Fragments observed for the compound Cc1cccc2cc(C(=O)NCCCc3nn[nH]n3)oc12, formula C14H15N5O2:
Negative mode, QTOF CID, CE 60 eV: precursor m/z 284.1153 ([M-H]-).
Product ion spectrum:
strong (>30%): 131.0497
medium (5-30%): 130.0416 116.0255
